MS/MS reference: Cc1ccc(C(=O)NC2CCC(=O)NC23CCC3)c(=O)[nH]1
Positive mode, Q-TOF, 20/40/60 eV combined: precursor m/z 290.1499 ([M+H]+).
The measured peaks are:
TALL, over 30%: m/z 136.040 [C7H6NO2+],138.092 [C8H12NO+],272.140 [C15H18N3O2+]
MEDIUM, 5 to 30%: m/z 80.050 [C5H6N+],82.065 [C5H8N+],94.065 [C6H8N+],108.045 [C6H6NO+],110.061 [C6H8NO+],110.097 [C7H12N+],153.066 [C7H9N2O2+],290.151 [C15H20N3O3+]
SHORT, up to 5%: m/z 77.039 [C6H5+],84.081 [C5H10N+],93.070 [C7H9+],95.086 [C7H11+],96.081 [C6H10N+],155.118 [C8H15N2O+]
